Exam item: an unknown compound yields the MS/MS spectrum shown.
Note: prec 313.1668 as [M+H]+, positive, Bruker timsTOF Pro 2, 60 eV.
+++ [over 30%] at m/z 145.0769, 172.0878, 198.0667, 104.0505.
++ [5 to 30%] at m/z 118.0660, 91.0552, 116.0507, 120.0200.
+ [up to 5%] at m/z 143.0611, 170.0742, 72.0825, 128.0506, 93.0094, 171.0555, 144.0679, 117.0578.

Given [M+H]+, one obtains M = 313.1668 - 1.0073 = 312.1595 Da.
At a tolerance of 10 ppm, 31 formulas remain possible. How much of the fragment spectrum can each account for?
C10H20N10S +0.7 ppm, 85%
C15H25N2O3P -2.4 ppm, 96%
C17H20N4O2 +2.9 ppm, 100%
C10H17FN10O +7.8 ppm, 100%
Equal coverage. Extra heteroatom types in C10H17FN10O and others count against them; C17H20N4O2 stands (+2.9 ppm, RDBE 10).
Sub-formulas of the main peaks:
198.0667 C11H8N3O+, loss of C6H13NO
172.0878 C10H10N3+, loss of C7H11NO2
170.0742 C10H8N3+, loss of C7H13NO2
120.0200 C5H2N3O+, loss of C12H19NO
72.0825 C4H10N+, loss of C13H11N3O2
Substructure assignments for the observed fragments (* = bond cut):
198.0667 *C(=O)Nc1cnc(-c2ccccc2)nc1
172.0878 *Nc1cnc(-c2ccccc2)nc1
170.0742 *Nc1cnc(-c2ccccc2)nc1
120.0200 *C(=O)Nc1cnc(*)nc1
Assigned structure CCCC(NC(C)=O)C(=O)Nc1cnc(-c2ccccc2)nc1; molecular formula C17H20N4O2.
